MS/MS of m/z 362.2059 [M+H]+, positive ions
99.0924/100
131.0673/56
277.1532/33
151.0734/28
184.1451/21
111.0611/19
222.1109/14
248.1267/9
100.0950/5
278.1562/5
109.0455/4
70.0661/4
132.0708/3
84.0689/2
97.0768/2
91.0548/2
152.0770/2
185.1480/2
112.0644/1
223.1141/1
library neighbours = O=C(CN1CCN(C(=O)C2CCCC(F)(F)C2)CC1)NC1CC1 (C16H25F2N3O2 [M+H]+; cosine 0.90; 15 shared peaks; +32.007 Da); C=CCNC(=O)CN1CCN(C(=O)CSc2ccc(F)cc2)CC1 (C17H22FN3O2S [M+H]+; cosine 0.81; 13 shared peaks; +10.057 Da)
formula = C17H26F3N3O2
fragments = 277.1532 C13H20F3N2O+, 248.1267 C12H17F3NO+, 222.1109 C10H15F3NO+, 184.1451 C9H18N3O+, 151.0734 C7H10F3+, 131.0673 C7H9F2+, 99.0924 C5H11N2+, 70.0661 C4H8N+
name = N-(prop-2-en-1-yl)-2-{4-[3-(trifluoromethyl)cyclohexanecarbonyl]piperazin-1-yl}acetamide
smiles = C=CCNC(=O)CN1CCN(C(=O)C2CCCC(C(F)(F)F)C2)CC1
instrument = Bruker timsTOF Pro 2
collision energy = 40 eV
ccs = 195.0
